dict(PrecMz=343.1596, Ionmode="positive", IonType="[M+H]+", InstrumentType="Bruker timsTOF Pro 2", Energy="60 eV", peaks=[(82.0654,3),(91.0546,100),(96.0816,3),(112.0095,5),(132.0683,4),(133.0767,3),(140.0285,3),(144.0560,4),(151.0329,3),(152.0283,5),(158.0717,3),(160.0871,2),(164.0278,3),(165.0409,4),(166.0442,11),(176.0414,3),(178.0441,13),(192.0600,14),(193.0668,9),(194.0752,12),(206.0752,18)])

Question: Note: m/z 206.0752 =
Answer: C10H12N3S+
Question: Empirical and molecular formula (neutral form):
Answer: C18H22N4OS
Question: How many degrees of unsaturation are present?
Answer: 10
Question: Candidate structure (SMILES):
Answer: NC(=O)CC1CCCN(c2cncc(SCc3ccccc3)n2)C1
